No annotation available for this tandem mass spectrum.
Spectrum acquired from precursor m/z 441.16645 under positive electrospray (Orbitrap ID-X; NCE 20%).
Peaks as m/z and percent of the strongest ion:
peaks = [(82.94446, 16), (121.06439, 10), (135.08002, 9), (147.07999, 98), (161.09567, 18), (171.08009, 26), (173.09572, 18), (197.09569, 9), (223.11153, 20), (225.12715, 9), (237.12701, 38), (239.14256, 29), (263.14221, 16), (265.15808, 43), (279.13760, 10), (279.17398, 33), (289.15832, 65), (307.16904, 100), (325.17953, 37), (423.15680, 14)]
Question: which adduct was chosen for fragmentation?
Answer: [M+H]+
Question: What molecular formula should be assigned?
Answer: C21H29O8P
Question: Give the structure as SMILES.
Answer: CC12C=CC(=O)C=C1CCC1C2C(O)CC2(C)C1CCC2(O)C(=O)COP(=O)(O)O
Question: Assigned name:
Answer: Prednisolone phosphate
